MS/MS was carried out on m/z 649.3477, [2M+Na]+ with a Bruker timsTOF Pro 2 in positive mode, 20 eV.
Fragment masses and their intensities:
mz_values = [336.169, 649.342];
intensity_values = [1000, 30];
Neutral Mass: 313.1790
Formula: C18H23N3O2
